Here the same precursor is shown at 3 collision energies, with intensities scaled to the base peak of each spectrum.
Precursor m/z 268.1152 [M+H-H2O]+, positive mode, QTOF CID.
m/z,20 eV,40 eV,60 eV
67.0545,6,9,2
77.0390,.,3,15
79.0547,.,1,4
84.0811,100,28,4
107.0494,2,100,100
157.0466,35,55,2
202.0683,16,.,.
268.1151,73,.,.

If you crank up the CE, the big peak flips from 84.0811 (C5H10N+) to 107.0494 (C7H7O+).
1. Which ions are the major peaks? 202.0683 C9H10F2NO2+; 157.0466 C8H7F2O+; 107.0494 C7H7O+; 84.0811 C5H10N+; 77.0390 C6H5+
2. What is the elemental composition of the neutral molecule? C14H17F2NO3
3. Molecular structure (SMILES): O=C(Cc1ccc(OC(F)F)cc1)NCC1(O)CCC1
